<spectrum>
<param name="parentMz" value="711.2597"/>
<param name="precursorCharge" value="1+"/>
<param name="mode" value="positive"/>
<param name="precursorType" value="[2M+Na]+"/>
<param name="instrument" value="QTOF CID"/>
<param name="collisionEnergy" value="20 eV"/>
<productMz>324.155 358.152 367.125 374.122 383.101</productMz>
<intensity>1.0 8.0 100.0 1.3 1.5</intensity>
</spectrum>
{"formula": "C16H19F3N2O3", "precursor_ion": "C32H38F6N4NaO6+"}
